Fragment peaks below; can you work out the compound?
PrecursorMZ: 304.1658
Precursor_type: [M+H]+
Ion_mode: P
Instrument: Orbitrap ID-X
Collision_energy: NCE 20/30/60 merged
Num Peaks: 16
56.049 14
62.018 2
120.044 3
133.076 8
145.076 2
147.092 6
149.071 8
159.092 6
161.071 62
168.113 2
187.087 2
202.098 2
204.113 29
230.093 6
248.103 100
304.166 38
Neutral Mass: 303.1583
Precursor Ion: C16H22N3O3+
Fragments: 248.103 C12H14N3O3+, 204.113 C11H14N3O+, 161.071 C9H9N2O+
Neutral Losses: C4H8 (butene) to 248.103; C5H8O2 (C5H8O2 (Boc group as isobutene + CO2)) to 204.113
Formula: C16H21N3O3
Rdbe: 8
Groups: lactam; carbamate; pyridine; piperidine
Smiles: c1ccnc2c1C1(CCN(C(=O)OC(C)(C)C)CC1)C(=O)N2
